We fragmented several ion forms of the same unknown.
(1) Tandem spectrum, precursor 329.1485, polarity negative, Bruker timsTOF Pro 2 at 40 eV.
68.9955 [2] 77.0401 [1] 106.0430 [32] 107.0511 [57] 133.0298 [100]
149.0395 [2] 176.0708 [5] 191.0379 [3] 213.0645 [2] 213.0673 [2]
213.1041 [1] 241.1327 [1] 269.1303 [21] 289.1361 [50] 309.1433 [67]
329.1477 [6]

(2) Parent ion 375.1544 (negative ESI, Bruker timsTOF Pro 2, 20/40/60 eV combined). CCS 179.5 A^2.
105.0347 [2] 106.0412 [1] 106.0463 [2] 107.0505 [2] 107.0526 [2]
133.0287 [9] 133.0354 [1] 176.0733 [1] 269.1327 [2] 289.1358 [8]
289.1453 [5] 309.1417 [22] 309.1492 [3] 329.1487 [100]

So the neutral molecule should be 330.1558 from 329.1485 as [M-H]-, 330.1562 from 375.1544 as [M+HCOO]-.
FORMULA	C16H21F3N2O2
FRAGMENTS	from the [M+HCOO]- precursor, 329.1487 C16H20F3N2O2-, 309.1417 C16H19F2N2O2-, 289.1358 C16H18FN2O2-, 133.0287 C8H5O2-
SMILES	CC1(C)CN(CC(F)(F)F)CCN1C(=O)Cc1cccc(O)c1
NAME	1-[2,2-dimethyl-4-(2,2,2-trifluoroethyl)piperazin-1-yl]-2-(3-hydroxyphenyl)ethan-1-one
